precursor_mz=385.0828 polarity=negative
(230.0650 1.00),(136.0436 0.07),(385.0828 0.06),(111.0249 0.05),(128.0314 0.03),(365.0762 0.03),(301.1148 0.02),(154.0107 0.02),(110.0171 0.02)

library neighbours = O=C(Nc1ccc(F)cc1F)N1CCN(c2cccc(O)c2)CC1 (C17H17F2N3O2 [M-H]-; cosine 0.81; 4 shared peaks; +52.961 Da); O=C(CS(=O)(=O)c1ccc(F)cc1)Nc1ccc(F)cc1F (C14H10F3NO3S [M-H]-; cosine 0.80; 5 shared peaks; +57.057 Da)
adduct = [M-H]-
formula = C17H17F3N2O3S
fragments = 136.0436 C4H10NO2S-; 128.0314 C6H4F2N-
smiles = CCC(C)NS(=O)(=O)c1ccc(F)c(C(=O)Nc2ccc(F)c(F)c2)c1
instrument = Orbitrap ID-X
collision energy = 30% (normalized)
